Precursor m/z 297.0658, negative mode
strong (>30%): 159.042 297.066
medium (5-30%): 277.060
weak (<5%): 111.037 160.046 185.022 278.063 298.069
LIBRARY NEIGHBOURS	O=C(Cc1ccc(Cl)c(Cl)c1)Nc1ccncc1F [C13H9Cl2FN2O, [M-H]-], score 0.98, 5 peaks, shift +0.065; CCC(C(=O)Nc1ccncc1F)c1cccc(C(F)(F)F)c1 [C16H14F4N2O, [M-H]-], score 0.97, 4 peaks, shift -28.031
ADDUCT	[M-H]-
FORMULA	C14H10F4N2O
PRECURSOR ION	C14H9F4N2O-
FRAGMENTS	277.060 C14H8F3N2O-, 185.022 C9H4F3O-, 159.042 C8H6F3-
SMILES	O=C(Cc1cccc(C(F)(F)F)c1)Nc1ccncc1F
NAME	N-(3-fluoropyridin-4-yl)-2-[3-(trifluoromethyl)phenyl]acetamide
INSTRUMENT	Bruker timsTOF Pro 2
COLLISION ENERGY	20 eV
CCS	163.1
